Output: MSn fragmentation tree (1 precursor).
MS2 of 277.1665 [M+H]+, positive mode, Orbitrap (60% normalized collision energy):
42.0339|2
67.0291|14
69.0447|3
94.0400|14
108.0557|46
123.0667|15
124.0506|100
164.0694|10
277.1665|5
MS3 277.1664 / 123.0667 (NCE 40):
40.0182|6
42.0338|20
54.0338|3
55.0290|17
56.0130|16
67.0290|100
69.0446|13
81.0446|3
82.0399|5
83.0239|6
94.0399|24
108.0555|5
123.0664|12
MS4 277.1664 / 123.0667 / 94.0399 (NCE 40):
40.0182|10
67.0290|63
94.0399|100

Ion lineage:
C14H21N4O2+, minus C9H14O2 gives C5H7N4+, minus CH3N gives C4H4N3+
formula	C14H20N4O2
smiles	CCC1CC(Cc2nc(-c3cncn3C)no2)CCO1
